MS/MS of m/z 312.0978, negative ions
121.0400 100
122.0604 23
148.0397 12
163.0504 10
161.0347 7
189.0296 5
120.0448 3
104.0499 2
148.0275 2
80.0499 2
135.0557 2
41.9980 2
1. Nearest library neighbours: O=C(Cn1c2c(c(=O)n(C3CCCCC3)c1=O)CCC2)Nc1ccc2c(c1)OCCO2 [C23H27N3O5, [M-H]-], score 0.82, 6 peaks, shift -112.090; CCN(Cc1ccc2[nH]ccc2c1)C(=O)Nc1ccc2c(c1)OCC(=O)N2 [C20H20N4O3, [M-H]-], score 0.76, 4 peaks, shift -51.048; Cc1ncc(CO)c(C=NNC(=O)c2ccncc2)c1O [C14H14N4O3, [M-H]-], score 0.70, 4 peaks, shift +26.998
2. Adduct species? [M-H]-
3. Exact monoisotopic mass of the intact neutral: 313.1063
4. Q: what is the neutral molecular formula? C16H15N3O4
5. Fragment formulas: 189.0296 C9H5N2O3-; 163.0504 C8H7N2O2-; 161.0347 C8H5N2O2-; 148.0397 C8H6NO2-; 122.0604 C7H8NO-; 121.0400 C6H5N2O-
6. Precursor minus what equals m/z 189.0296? C7H9NO
7. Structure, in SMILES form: c1c(C)[nH]c(=O)c(C(=O)Nc2ccc3c(c2)NC(=O)CO3)c1C
8. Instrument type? Orbitrap ID-X
9. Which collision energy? NCE 60%
